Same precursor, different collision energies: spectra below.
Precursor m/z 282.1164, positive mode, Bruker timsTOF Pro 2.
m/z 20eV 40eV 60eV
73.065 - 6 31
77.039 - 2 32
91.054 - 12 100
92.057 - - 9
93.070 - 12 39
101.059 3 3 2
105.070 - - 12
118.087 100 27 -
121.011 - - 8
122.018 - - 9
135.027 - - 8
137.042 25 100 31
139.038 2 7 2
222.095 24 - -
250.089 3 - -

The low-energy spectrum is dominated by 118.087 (C5H12NO2+), the high-energy spectrum by 91.054 (C7H7+).
- Selected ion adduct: [M+H]+
- Fragment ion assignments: 222.095 C12H16NOS+; 137.042 C8H9S+; 118.087 C5H12NO2+; 93.070 C7H9+; 91.054 C7H7+; 77.039 C6H5+; 73.065 C4H9O+
- Which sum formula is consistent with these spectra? C14H19NO3S
- What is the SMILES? COC(=O)C(C)(C)NC(=O)CSc1ccc(C)cc1
- What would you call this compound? methyl 2-methyl-2-{2-[(4-methylphenyl)sulfanyl]acetamido}propanoate
